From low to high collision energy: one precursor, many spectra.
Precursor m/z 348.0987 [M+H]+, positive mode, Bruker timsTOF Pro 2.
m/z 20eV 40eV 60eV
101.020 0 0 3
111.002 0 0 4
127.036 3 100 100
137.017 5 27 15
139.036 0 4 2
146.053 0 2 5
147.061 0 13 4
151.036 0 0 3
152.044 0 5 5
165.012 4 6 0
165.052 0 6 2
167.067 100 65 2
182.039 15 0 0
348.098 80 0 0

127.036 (C7H5F2+) becomes the base peak at high energy, while 167.067 (C10H9F2+) holds that role at low energy.
FRAGMENTS: 182.039 C7H8N3OS+, 167.067 C10H9F2+, 127.036 C7H5F2+
FORMULA: C17H15F2N3OS
SMILES: O=C(Cc1cn2ccsc2n1)NC(c1cc(F)ccc1F)C1CC1
NAME: N-[cyclopropyl(2,5-difluorophenyl)methyl]-2-{imidazo[2,1-b][1,3]thiazol-6-yl}acetamide
